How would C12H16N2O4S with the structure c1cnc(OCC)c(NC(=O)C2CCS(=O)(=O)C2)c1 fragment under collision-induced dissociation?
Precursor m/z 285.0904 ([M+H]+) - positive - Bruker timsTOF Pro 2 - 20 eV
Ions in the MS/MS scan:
mz: 285.091 257.060 239.050 147.012 111.056
Int.: 39 37 29 8 100
ion: [C12H17N2O4S+] [C10H13N2O4S+] [C10H11N2O3S+] [C5H7O3S+] [C5H7N2O+]
Ion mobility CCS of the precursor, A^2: 162.4
